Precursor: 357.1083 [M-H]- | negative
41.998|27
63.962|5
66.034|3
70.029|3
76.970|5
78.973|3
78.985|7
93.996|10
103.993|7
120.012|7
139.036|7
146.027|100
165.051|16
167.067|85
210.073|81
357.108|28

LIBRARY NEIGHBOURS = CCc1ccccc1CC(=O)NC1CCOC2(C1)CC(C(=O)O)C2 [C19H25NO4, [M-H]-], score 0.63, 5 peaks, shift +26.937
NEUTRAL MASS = 358.1163
CANDIDATE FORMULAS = C12H19FN8S2 (-0.7 ppm), C16H20F2N2O3S (-1.9 ppm), C18H18N2O6 (-2.5 ppm), C11H23FN4O4S2 (+3.1 ppm), C19H22N2OS2 (-5.0 ppm); 49 CHNOPSFCl formulas within 5 ppm
FORMULA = C16H20F2N2O3S
SMILES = CC1(c2ccc(F)c(F)c2)CC1C(=O)NC1CC(NS(C)(=O)=O)C1
INSTRUMENT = Orbitrap ID-X
COLLISION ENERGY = merged NCE 20/30/60
